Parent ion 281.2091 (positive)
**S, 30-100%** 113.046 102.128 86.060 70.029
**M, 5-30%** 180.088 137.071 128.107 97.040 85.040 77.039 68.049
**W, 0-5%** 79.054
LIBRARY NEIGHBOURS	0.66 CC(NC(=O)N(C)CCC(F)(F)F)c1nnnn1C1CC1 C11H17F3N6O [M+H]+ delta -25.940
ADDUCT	[M+H]+
FORMULA	C13H24N6O
SMILES	CCCN(CCC)C(=O)NC(C)c1nnnn1C1CC1
INSTRUMENT	Bruker timsTOF Pro 2
COLLISION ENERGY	40 eV
CCS	168.3
